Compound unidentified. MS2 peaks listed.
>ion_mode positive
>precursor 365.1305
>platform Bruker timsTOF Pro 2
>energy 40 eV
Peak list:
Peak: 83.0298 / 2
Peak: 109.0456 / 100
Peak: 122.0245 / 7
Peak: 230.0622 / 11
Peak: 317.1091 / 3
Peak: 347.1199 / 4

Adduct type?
[M+H]+
Empirical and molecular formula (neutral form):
C21H17FN2O3
Record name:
N-(1,3-dihydro-2-benzofuran-5-yl)-2-[(2-fluorophenyl)methoxy]pyridine-3-carboxamide
Propose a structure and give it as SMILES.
O=C(Nc1ccc2c(c1)COC2)c1cccnc1OCc1ccccc1F
